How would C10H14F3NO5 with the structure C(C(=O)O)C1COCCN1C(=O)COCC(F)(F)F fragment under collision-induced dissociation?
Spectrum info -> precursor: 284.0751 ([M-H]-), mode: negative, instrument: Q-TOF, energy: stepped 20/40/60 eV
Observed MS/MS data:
major [30-100%]: m/z 144.0666 / 152.0717 / 172.0779 / 200.0732 / 220.0798 / 240.0858 / 284.0760
moderate [5-30%]: m/z 94.0301
Ion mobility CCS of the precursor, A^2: 158.6
